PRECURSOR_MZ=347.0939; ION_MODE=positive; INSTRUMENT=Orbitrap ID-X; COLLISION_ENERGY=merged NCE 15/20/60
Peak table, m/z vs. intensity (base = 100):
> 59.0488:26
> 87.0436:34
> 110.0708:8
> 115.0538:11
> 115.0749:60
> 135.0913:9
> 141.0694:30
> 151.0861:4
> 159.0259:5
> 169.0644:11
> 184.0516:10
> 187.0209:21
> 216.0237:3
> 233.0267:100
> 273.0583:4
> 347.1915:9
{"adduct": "[M+H]+", "neutral_mass": "346.0875", "precursor_ion": "C18H19O5S+", "fragments": "233.0267 C12H9O3S+; 141.0694 C11H9+; 115.0749 C6H11O2+; 87.0436 C4H7O2+; 59.0488 C3H7O+", "formula": "C18H18O5S", "smiles": "O(c1cccc2c1S(=O)(=O)c1ccccc1-2)C(C)(C)C(=O)OCC"}
